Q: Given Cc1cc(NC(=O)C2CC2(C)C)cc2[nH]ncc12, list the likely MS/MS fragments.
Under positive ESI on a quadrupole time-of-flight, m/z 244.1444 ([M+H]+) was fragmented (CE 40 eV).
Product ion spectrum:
- large, 30-100%: 148.0874; 133.0640; 131.0608
- medium, 5-30%: 147.0794; 121.0764; 104.0500; 97.0653; 94.0660
Collision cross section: 167.3
